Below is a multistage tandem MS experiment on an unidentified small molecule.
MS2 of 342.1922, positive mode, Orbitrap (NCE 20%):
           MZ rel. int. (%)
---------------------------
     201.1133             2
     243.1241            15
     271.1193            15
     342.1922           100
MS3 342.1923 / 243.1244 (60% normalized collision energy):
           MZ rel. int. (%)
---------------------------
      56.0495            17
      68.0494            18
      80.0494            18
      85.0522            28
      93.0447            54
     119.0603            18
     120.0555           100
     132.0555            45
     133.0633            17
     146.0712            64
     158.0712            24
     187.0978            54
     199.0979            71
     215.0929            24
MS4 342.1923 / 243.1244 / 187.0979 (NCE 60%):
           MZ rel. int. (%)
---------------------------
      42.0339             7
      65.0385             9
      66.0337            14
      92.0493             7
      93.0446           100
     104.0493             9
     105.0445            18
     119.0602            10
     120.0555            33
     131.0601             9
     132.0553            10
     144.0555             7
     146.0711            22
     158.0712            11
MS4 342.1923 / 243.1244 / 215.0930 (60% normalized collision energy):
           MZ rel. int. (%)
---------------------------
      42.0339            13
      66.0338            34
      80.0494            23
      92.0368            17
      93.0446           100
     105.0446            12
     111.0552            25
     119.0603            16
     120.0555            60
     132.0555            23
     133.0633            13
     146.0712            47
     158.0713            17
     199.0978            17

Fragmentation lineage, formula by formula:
C18H24N5O2+, minus C5H9NO gives C13H15N4O+, minus C3H4O gives C10H11N4+
C18H24N5O2+, minus C5H9NO gives C13H15N4O+, minus C2H4 gives C11H11N4O+
adduct: [M+H]+
formula: C18H23N5O2
smiles: O=C(C1CN(c2nccn3nc(C4CC4)cc23)CCO1)N1CCCC1
